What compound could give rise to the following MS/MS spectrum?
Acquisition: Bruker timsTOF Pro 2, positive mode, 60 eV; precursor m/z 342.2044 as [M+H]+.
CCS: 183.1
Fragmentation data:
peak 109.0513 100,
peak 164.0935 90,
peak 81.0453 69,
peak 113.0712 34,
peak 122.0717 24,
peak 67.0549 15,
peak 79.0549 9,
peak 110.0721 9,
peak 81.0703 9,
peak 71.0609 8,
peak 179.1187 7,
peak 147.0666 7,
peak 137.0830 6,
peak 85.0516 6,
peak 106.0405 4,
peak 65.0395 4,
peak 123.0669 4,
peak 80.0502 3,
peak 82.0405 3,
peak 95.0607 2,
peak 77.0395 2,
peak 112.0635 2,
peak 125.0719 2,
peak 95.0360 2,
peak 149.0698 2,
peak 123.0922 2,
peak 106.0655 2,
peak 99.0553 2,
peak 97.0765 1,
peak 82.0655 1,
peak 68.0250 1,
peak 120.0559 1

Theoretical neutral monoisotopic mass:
341.1964
Looking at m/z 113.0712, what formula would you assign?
C5H9N2O+
For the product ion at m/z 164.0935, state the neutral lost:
C10H14N2O
Determine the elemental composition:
C17H23N7O
Structure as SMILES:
c1(CC2CCC(Nc3c(C)c(C)nc4ncnn34)C2)nnc(CC)o1
